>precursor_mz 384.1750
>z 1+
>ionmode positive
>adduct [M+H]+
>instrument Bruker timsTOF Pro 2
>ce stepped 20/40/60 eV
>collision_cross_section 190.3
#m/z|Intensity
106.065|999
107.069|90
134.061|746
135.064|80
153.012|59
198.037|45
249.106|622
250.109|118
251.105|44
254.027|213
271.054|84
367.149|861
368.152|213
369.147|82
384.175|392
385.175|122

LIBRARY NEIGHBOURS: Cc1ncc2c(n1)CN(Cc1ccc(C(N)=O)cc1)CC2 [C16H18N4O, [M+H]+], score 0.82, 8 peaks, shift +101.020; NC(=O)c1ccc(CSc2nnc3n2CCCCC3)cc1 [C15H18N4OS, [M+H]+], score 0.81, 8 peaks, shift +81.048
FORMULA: C21H25N3O2S
FRAGMENTS: 367.149 C21H23N2O2S+; 254.027 C14H8NO2S+; 249.106 C13H17N2OS+; 134.061 C8H8NO+; 106.065 C7H8N+
NEUTRAL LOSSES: H3N (ammonia) to 367.149
RDBE: 11
SMILES: NC(=O)c1ccc(CSc2ncccc2C(=O)N2CCCCCCC2)cc1
